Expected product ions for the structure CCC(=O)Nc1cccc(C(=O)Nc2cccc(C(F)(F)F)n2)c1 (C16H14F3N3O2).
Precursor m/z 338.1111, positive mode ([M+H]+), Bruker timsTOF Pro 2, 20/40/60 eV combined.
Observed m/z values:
92.0502 | 10
103.0548 | 3
120.0451 | 2
120.0814 | 8
126.0156 | 4
133.0530 | 4
146.0216 | 9 <C6H3F3N+>
148.0762 | 32 <C9H10NO+>
157.0767 | 3
176.0714 | 100 <C10H10NO2+>
320.1014 | 51 <C16H13F3N3O+>
338.1115 | 67 <C16H15F3N3O2+>
